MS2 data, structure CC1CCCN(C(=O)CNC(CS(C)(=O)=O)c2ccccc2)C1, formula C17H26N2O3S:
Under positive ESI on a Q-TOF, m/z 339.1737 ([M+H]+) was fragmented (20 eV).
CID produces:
100.113:136[C6H14N+] 104.063:44[C8H8+] 120.058:22 157.134:999[C8H17N2O+] 183.048:299[C9H11O2S+] 212.075:91[C10H14NO2S+] 339.174:733[C17H27N2O3S+]
CCS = 182.9
